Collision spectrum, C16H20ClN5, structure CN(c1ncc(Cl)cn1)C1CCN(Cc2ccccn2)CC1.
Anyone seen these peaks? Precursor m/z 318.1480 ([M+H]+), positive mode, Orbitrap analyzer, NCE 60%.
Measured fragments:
INTENSE [>30%] at m/z 68.0491,83.0725,110.0596,121.0756.
MODERATE [5-30%] at m/z 55.0539,80.0491,82.0647,92.0490,93.0569,94.0647,96.0804,106.0648,117.0570,130.0648,132.0805,133.0757,144.0806,146.0962,147.0914,175.1230.
